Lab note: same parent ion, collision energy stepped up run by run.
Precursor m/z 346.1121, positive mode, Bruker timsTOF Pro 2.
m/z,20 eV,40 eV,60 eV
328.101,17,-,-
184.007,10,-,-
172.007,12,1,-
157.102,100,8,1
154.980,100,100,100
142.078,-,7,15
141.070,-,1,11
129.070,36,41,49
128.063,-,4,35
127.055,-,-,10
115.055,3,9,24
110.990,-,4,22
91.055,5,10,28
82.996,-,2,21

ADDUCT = [M+H]+
FORMULA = C18H19NO4S
SMILES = O=C(NCC1(CO)CCC1c1ccccc1)c1csc(C(=O)O)c1
NAME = rac-4-({[(1R,2R)-1-(hydroxymethyl)-2-phenylcyclobutyl]methyl}carbamoyl)thiophene-2-carboxylic acid
